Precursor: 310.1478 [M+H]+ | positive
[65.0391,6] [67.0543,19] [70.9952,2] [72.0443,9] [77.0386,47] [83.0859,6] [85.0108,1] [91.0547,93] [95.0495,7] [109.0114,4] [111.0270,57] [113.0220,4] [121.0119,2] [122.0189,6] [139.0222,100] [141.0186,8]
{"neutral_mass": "309.1399", "formula": "C16H23NO3S", "fragments": "139.0222 C7H7OS+, 111.0270 C6H7S+, 91.0547 C7H7+, 77.0386 C6H5+, 67.0543 C5H7+", "diagnostic_ions": "77.0386 = phenyl", "smiles": "C(CC(=O)NC1CCCCC1)S(=O)(=O)c1ccc(C)cc1", "name": "N-cyclohexyl-3-(4-methylbenzenesulfonyl)propanamide", "instrument": "Bruker timsTOF Pro 2", "collision_energy": "60 eV", "ccs": "178.6"}
